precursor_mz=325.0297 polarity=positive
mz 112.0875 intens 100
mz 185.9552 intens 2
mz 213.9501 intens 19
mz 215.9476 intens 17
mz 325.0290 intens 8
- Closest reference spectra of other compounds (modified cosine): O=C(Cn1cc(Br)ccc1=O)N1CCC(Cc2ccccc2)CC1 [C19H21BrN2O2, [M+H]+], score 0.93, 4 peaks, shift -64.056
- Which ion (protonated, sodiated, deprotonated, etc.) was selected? [M+H]+
- Anyone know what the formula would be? C12H13BrN4O2
- Fragmentation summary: 213.9501 C7H5BrNO2+; 112.0875 C5H10N3+
- What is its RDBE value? 8
- What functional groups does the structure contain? amide; pyridine; pyrazole; aryl bromide
- Structure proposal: Cc1cc(NC(=O)Cn2cc(Br)ccc2=O)n(C)n1
- Chemical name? 2-(5-bromo-2-oxo-1,2-dihydropyridin-1-yl)-N-(1,3-dimethyl-1H-pyrazol-5-yl)acetamide
- Which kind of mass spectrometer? Bruker timsTOF Pro 2
- Collision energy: 20 eV
- Collision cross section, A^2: 166.2
